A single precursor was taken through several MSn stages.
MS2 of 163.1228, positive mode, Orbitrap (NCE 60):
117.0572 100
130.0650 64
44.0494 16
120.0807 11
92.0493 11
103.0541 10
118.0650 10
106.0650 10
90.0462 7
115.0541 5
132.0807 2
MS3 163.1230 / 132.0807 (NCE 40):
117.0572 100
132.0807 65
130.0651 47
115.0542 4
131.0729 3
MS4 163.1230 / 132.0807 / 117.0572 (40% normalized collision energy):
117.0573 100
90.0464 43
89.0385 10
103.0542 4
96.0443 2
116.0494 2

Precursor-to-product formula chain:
C10H15N2+, minus CH5N gives C9H10N+, minus CH3 gives C8H7N+
- Which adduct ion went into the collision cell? [M+H]+
- Assigned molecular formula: C10H14N2
- State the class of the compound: Organoheterocyclic compounds > Pyridines and derivatives
- Putative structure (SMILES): CNCCC=Cc1cccnc1
- Substance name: Metanicotine
- List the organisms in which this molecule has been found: Duboisia hopwoodii
